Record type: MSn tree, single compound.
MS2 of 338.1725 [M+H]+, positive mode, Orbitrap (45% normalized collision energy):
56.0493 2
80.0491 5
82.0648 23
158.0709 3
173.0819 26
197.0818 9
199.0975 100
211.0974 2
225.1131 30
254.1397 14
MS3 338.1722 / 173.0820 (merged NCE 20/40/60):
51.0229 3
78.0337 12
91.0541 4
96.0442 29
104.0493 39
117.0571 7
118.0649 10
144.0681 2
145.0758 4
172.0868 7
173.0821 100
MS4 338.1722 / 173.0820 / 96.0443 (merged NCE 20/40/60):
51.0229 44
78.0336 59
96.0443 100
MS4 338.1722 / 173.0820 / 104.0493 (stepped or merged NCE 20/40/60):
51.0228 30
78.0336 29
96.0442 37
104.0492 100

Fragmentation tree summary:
C17H20N7O+, minus C8H11N3O gives C9H9N4+
{"formula": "C17H19N7O", "smiles": "c1ccc(-c2ccc(N3CCN(Cc4nc(C)no4)CC3)nn2)nc1"}
